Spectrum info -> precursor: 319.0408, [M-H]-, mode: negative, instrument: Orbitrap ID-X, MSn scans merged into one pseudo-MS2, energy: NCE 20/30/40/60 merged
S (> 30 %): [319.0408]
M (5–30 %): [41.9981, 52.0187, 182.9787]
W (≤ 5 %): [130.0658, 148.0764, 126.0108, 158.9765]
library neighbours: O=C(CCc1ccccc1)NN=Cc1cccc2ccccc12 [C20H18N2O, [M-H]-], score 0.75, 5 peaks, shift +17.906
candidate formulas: C10H19F2O3PS2 (-0.2 ppm), C16H14Cl2N2O (-0.8 ppm), C22H8O3 (+2.3 ppm), C10H18ClFO6S (-5.0 ppm); 47 CHNOPSFCl formulas within 5 ppm
formula: C16H14Cl2N2O
precursor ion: C16H13Cl2N2O-
fragments: 148.0764 C9H10NO-, 130.0658 C9H8N-, 52.0187 C3H2N-, 41.9981 CNO-
diagnostic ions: 41.9981 = cyanate
smiles: O=C(CCc1ccccc1)NN=Cc1cccc(Cl)c1Cl
